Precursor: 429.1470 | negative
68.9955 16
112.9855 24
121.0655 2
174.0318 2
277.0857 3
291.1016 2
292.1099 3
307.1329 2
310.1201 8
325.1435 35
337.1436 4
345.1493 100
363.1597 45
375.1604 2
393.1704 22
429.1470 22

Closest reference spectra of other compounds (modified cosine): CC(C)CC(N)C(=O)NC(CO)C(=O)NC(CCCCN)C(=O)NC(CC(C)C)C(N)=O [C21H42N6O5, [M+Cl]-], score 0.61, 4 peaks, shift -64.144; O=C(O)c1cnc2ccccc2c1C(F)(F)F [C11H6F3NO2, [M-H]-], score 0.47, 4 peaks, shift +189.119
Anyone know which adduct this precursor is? [M+Cl]-
State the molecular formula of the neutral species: C21H27FO6
Functional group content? ketone, alcohol, steroid-type tetracycle
So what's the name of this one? triamcinolone
Give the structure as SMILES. CC12C=CC(=O)C=C1CCC1C3CC(O)C(O)(C(=O)CO)C3(C)CC(O)C12F
Instrument: Orbitrap ID-X
Energy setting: merged NCE 20/30/60
